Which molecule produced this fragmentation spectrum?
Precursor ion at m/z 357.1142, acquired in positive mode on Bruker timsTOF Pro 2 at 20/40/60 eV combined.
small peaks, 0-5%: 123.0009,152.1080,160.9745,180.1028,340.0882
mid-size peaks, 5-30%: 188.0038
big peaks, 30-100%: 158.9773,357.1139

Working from [M+H]+: M = 357.1142 - 1.0073 = 356.1069 Da.
Against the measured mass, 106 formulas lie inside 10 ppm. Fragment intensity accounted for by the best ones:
C13H17FN6O3S +0.7 ppm, 97%
C11H19F2N4O5P +2.3 ppm, 97%
C17H22Cl2N2O2 +3.1 ppm, 97%
Result: C17H22Cl2N2O2 (+3.1 ppm, RDBE 7). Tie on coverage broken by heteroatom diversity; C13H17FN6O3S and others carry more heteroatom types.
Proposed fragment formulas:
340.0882 C17H20Cl2NO2+, loss of ammonia (H3N)
188.0038 C8H8Cl2N+, loss of C9H15NO2
158.9773 C7H5Cl2+, loss of C10H18N2O2
123.0009 C7H4Cl+, loss of C10H19ClN2O2
Fragment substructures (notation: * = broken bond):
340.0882 *C(=O)C1CCOC1C1CCN(Cc2c(Cl)cccc2Cl)CC1
158.9773 *Cc1c(Cl)cccc1Cl
Conclusion: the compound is NC(=O)C1CCOC1C1CCN(Cc2c(Cl)cccc2Cl)CC1, formula C17H22Cl2N2O2.
